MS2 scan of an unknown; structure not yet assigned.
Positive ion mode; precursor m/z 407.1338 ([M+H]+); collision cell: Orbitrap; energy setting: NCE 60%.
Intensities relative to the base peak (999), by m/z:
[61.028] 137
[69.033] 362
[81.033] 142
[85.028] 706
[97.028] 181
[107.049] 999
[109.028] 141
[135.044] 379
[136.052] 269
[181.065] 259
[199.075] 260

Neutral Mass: 406.1264
Precursor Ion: C20H23O9+
Fragments: 135.044 C8H7O2+, 107.049 C7H7O+, 85.028 C4H5O2+
Formula: C20H22O9
Rdbe: 10
Class: Stilbene glycosides
Np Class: Shikimates and Phenylpropanoids > Stilbenoids > Monomeric stilbenes
Groups: phenol, alcohol, glycoside, benzene ring
Smiles: OCC1OC(Oc2cc(O)cc(C=Cc3ccc(O)c(O)c3)c2)C(O)C(O)C1O
Name: Astringin
